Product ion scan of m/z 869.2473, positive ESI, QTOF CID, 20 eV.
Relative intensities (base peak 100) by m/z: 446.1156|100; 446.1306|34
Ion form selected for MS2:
[2M+Na]+
What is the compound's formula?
C19H25N3O4S2
